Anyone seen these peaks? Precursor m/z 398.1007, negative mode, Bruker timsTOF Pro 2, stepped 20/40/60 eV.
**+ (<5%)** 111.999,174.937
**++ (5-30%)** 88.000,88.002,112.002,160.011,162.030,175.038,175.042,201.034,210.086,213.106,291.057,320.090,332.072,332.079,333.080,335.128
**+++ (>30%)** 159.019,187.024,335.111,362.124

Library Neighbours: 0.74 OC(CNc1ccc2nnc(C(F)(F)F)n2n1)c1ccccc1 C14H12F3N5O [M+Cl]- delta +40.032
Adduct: [M+Cl]-
Candidate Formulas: C17H16F3N5O (+1.7 ppm), C10H23ClFN5O6 (-2.2 ppm), C17H24F3NS2 (+3.0 ppm), C16H26FNO3S2 (-6.9 ppm); 85 CHNOPSFCl formulas within 10 ppm
Formula: C17H16F3N5O
Neutral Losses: ClH (hydrogen chloride) to 362.124
Rdbe: 11
Smiles: n1nc2ccc(NC3CC3c3cccc(OCC)c3)nn2c1C(F)(F)F
Name: N-[2-(3-ethoxyphenyl)cyclopropyl]-3-(trifluoromethyl)-[1,2,4]triazolo[4,3-b]pyridazin-6-amine
